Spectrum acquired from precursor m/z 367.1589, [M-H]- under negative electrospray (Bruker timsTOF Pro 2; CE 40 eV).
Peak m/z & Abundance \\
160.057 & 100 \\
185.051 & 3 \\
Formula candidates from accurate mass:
C21H25N2O2P (+2.2 ppm), C13H26F5N2O2P (+2.6 ppm), C11H23F2N8O2P (+3.3 ppm), C20H21FN4O2 (+3.6 ppm); 67 CHNOPSFCl formulas within 10 ppm
Formula:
C20H21FN4O2
Give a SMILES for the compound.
O=C(NC1CC(Cn2ccnc2)CC1O)c1c[nH]cc1-c1ccc(F)cc1
Which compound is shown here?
rac-4-(4-fluorophenyl)-N-[(1R,2R)-2-hydroxy-4-[(1H-imidazol-1-yl)methyl]cyclopentyl]-1H-pyrrole-3-carboxamide
